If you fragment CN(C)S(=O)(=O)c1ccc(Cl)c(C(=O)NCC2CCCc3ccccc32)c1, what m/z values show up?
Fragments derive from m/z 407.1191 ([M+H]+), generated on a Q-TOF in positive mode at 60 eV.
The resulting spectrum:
Strong [> 30 %]	117.0701 [C9H9+], 145.1021 [C11H13+], 91.0550 [C7H7+], 138.9949 [C7H4ClO+], 105.0701 [C8H9+], 130.0781 [C10H10+], 115.0550 [C9H7+]
Medium [5–30 %]	129.0698 [C10H9+], 143.0859 [C11H11+], 128.0626 [C10H8+], 111.0000 [C6H4Cl+], 103.0547 [C8H7+]
